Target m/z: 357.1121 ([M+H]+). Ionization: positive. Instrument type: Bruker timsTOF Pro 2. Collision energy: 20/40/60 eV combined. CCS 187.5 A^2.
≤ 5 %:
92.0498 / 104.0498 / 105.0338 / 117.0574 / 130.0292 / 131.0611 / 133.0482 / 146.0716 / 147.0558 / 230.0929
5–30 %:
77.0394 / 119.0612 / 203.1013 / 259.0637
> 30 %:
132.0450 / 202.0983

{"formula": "C18H17ClN4O2", "smiles": "CCc1nnc(CNc2ccccc2C(=O)Nc2ccc(Cl)cc2)o1"}
